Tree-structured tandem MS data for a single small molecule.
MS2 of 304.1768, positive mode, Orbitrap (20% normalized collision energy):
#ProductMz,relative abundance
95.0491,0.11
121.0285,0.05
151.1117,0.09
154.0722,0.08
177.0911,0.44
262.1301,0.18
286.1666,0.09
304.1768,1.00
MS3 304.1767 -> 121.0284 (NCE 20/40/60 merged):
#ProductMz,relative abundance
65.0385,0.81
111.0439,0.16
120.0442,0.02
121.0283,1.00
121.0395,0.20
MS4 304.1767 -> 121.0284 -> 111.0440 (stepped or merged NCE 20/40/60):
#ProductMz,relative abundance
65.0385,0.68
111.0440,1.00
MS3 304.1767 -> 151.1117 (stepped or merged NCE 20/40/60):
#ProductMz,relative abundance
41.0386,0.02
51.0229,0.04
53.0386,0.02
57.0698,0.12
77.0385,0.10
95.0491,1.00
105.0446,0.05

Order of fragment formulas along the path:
C15H22N5O2+ -(C8H17N5)-> C7H5O2+
C15H22N5O2+ -(C5H7N5O)-> C10H15O+
1. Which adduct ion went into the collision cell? [M+H]+
2. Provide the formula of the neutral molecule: C15H21N5O2
3. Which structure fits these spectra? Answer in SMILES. CCCCOc1ccc(C(=O)Nc2nnn(CCC)n2)cc1
4. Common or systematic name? 4-butoxy-N-(2-propyl-2H-tetrazol-5-yl)benzamide
